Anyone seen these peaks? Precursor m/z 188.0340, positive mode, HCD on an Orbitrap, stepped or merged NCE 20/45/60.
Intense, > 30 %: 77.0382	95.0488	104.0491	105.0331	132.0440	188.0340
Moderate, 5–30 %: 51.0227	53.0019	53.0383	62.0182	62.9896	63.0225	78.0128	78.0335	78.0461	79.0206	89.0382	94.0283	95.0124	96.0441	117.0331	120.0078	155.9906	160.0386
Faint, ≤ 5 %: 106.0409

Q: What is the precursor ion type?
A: [M+H-H2O]+
Q: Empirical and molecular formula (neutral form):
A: C10H7NO4
Q: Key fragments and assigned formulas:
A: 132.0440 C8H6NO+; 96.0441 C5H6NO+; 51.0227 C4H3+
Q: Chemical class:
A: Organoheterocyclic compounds > Pyridines and derivatives
Q: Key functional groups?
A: carboxylic acid, pyridine, furan
Q: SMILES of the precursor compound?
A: O=C(O)c1ccc(-c2ccco2)[nH]c1=O
